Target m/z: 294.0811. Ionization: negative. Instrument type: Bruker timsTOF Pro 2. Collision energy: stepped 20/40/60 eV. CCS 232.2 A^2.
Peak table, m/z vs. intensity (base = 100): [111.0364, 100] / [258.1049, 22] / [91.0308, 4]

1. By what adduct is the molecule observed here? [M+Cl]-
2. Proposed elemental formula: C14H14FN3O
3. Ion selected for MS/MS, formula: C14H14ClFN3O-
4. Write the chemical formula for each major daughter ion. 258.1049 C14H13FN3O-, 111.0364 C5H4FN2-
5. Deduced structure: CC(NC(=O)Nc1ccncc1F)c1ccccc1
